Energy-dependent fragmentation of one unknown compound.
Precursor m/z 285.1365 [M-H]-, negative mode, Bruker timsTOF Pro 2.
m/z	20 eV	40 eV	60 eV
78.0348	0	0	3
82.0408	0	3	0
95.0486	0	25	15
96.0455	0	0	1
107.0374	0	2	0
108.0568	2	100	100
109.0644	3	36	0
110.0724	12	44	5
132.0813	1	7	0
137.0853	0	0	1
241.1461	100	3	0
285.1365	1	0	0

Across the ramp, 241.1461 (C14H17N4-) is the base peak at the low end and 108.0568 (C5H6N3-) at the high end.
Give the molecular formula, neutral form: C15H18N4O2. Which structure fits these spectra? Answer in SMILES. Cc1n[nH]c(C(C)N2Cc3ccccc3C(C(=O)O)C2)n1.
